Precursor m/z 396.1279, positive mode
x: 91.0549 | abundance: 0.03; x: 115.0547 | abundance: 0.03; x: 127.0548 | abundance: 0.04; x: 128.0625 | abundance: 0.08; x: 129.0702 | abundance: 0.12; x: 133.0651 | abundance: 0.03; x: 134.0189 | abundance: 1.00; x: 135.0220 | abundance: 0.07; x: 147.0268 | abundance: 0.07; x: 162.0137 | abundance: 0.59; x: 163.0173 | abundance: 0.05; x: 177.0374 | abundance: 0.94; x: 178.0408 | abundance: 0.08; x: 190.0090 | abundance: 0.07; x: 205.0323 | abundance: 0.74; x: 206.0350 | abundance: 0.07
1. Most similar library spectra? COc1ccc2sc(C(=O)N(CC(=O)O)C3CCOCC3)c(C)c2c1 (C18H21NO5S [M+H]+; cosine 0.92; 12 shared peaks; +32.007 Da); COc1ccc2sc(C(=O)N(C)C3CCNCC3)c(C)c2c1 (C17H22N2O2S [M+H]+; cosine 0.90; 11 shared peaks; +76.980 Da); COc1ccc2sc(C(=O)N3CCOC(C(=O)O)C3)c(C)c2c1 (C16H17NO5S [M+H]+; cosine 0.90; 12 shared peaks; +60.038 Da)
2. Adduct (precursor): [M+H]+
3. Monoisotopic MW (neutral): 395.1191
4. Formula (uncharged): C22H21NO4S
5. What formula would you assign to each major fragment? 205.0323 C11H9O2S+; 190.0090 C10H6O2S+; 177.0374 C10H9OS+; 162.0137 C9H6OS+; 147.0268 C9H7S+; 134.0189 C8H6S+; 129.0702 C10H9+; 128.0625 C10H8+
6. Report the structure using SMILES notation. O=C(c1sc2ccc(OC)cc2c1C)N1CC(C(=O)O)C(c2ccccc2)C1
7. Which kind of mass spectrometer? Bruker timsTOF Pro 2
8. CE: 60 eV
9. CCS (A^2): 196.4
